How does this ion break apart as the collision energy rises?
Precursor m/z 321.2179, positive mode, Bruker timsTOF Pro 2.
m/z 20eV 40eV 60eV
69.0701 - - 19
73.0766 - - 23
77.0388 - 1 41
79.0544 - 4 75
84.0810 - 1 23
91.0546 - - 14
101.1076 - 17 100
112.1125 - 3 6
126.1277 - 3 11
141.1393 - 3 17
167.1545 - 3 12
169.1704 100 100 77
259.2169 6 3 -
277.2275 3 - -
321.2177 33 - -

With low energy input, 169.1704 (C10H21N2+) is the prominent product ion; with high energy input, 101.1076 (C5H13N2+) is.
Precursor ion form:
[M+H]+
For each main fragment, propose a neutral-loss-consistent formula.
169.1704 C10H21N2+; 167.1545 C10H19N2+; 141.1393 C8H17N2+; 126.1277 C8H16N+; 101.1076 C5H13N2+; 91.0546 C7H7+; 84.0810 C5H10N+; 79.0544 C6H7+
Formula:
C18H28N2O3
Q: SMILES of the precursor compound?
O=C(O)C1(C(=O)N2CCCN(C3CCCC3)CC2)CC=CCC1
